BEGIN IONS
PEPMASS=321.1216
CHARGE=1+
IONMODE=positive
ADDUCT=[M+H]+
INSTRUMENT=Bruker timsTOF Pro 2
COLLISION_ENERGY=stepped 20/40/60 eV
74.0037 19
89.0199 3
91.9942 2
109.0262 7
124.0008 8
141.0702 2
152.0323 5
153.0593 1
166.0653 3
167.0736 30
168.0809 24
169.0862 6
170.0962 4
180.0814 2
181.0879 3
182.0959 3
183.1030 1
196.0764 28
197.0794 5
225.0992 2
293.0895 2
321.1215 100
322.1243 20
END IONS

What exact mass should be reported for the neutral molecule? 320.1136
Precursor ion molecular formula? C17H16F3N2O+
Base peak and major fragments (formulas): 196.0764 C13H10NO+; 168.0809 C12H10N+; 152.0323 C5H5F3NO+; 124.0008 C3HF3NO+; 109.0262 C4H4F3+
State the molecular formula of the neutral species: C17H15F3N2O
What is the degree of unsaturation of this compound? 10
Any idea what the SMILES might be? c1cccnc1-c1cccc(C(=O)N2CCC2C(F)(F)F)c1C
Library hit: 2-{2-methyl-3-[2-(trifluoromethyl)azetidine-1-carbonyl]phenyl}pyridine
